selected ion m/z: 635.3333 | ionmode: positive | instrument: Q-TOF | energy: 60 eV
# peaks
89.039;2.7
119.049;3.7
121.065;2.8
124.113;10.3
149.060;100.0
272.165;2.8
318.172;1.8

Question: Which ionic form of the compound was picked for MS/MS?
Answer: [2M+H]+
Question: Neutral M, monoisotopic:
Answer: 317.1627
Question: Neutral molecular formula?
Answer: C18H23NO4
Question: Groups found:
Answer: carboxylic acid, amide, methoxy, benzene ring, pyrrolidine
Question: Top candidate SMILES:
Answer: COCc1cccc(C(=O)N2C(C(=O)O)CC3CCCCC32)c1
